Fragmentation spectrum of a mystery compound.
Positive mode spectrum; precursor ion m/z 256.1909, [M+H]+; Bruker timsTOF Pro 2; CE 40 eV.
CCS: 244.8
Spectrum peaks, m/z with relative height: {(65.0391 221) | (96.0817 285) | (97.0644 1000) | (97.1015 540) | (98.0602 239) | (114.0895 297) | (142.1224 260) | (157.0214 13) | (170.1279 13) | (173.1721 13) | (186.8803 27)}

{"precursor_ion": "C14H26NO3+", "fragments": "142.1224 C8H16NO+; 114.0895 C6H12NO+; 98.0602 C5H8NO+; 97.1015 C7H13+; 97.0644 C6H9O+; 96.0817 C6H10N+; 65.0391 C5H5+", "formula": "C14H25NO3", "groups": "amide, alcohol", "smiles": "O=C(CC1CCCCC1)NCC1(O)CCOCC1", "name": "2-cyclohexyl-N-[(4-hydroxyoxan-4-yl)methyl]acetamide"}
